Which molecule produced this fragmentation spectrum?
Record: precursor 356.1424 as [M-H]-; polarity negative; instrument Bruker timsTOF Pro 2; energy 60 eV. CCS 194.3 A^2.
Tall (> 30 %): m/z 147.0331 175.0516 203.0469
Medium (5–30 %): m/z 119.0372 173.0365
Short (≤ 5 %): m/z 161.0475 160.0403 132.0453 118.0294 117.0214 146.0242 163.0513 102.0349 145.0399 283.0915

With [M-H]- as the ion type, we get M = 356.1424 + 1.0073 = 357.1497.
Mass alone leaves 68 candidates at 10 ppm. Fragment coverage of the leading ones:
C19H20FN3O3 +2.3 ppm, 100%
C11H19N9O5 -3.5 ppm, 100%
C15H19N9S +3.5 ppm, 100%
C22H19N3O2 +5.5 ppm, 100%
Equally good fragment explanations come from C19H20FN3O3 and C11H19N9O5. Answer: C19H20FN3O3, with +2.3 ppm error and RDBE 11.
Annotated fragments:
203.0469 C10H7N2O3-, loss of C9H12FN
175.0516 C9H7N2O2-, loss of C10H12FNO
161.0475 C9H7NO2-, loss of C10H12FN2O
147.0331 C8H5NO2-, loss of C11H14FN2O
119.0372 C7H5NO-, loss of C12H14FN2O2
Formula C19H20FN3O3 - structure CN(C)C(CNC(=O)c1ccc2c(c1)OCC(=O)N2)c1cccc(F)c1.
